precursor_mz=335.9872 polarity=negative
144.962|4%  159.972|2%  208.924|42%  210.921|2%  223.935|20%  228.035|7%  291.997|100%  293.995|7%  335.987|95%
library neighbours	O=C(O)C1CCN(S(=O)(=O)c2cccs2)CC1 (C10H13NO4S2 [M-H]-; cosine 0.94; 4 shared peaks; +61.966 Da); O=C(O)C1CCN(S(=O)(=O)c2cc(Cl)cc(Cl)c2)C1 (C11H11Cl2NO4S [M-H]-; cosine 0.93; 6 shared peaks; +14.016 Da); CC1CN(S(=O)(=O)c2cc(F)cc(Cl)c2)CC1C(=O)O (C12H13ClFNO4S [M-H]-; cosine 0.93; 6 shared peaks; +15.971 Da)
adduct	[M-H]-
candidate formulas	C12H13Cl2NO4S (+0.7 ppm), C9H6F6NO4P (+1.8 ppm), C10H6ClF2N3O6 (+9.4 ppm); 100 CHNOPSFCl formulas within 10 ppm
formula	C12H13Cl2NO4S
precursor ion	C12H12Cl2NO4S-
smiles	O=C(O)C1CCN(S(=O)(=O)c2cc(Cl)cc(Cl)c2)CC1
name	1-(3,5-dichlorobenzenesulfonyl)piperidine-4-carboxylic acid
instrument	Bruker timsTOF Pro 2
collision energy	20 eV
ccs	174.7
